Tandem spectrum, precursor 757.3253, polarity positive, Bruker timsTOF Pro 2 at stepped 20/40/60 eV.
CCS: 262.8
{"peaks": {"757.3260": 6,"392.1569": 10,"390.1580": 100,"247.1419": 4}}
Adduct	[2M+Na]+
Neutral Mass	367.1678
Formula	C16H25N5O3S
Precursor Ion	C32H50N10NaO6S2+
Fragments	247.1419 C12H20N2NaO2+
Rdbe	7
Smiles	C1CC(CC(=O)Nc2ncc(C(N)=O)s2)CN(C(=O)NCC(C)C)C1
